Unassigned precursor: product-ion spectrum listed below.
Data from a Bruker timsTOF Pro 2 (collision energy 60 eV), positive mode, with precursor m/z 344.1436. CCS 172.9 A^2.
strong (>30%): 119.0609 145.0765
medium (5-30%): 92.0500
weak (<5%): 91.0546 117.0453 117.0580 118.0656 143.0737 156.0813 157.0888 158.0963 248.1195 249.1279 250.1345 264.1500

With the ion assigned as [M+H]+, the free molecule has mass 344.1436 - 1.0073 = 343.1363.
Of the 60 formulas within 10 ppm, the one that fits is C18H21N3O2S (+2.6 ppm, RDBE 10).
Key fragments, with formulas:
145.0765 C9H9N2+, loss of C9H13NO2S
119.0609 C7H7N2+, loss of C11H15NO2S
Rough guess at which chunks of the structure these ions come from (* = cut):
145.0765 *Cc1cn2cc(C)ccc2n1
119.0609 *c1ccc2nc(*)cn2c1
Compound: Cc1ccc2nc(CNc3cccc(CS(C)(=O)=O)c3C)cn2c1; Formula: C18H21N3O2S
